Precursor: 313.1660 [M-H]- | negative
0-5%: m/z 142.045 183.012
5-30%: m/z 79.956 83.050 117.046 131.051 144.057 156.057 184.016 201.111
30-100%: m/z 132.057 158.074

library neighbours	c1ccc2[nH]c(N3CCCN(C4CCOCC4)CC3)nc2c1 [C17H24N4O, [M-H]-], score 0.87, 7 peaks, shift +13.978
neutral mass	314.1743
formula	C17H22N4O2
smiles	O=C(N1CCN(c2nc3ccccc3[nH]2)CC1)C1(O)CCCC1
instrument	Bruker timsTOF Pro 2
collision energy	60 eV
ccs	187.4
